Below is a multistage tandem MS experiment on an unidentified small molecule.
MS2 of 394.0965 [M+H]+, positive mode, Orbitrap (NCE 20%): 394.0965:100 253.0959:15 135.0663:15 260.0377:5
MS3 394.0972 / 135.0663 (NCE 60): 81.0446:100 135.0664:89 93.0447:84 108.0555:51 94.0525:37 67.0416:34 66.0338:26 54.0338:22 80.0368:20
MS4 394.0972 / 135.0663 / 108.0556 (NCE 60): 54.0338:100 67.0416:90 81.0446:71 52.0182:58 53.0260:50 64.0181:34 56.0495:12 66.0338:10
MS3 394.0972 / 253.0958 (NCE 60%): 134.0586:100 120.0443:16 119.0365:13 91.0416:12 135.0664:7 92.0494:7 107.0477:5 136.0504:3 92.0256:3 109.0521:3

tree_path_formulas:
C19H16N5O3S+, minus C13H9NO3S gives C6H7N4+, minus CHN gives C5H6N3+
C19H16N5O3S+, minus C6H5O2S gives C13H11N5O+
- Top-ranked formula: C19H15N5O3S
- Tentative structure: O=C(Nc1nc2ccncc2[nH]1)c1ccc(NS(=O)(=O)c2ccccc2)cc1
